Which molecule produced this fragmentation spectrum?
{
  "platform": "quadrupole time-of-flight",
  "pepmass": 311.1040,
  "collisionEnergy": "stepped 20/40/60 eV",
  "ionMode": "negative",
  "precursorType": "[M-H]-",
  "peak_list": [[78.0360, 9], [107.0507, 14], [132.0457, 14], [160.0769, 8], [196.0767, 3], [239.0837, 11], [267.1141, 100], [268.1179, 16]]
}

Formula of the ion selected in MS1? C17H15N2O4-. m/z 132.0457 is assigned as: C8H6NO-. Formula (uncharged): C17H16N2O4. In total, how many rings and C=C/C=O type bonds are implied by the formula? 11. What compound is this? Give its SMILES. Cc1cccc2c1OCCC2NC(=O)c1cccc(C(=O)O)n1. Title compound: 6-{[(4R)-8-methyl-3,4-dihydro-2H-1-benzopyran-4-yl]carbamoyl}pyridine-2-carboxylic acid.
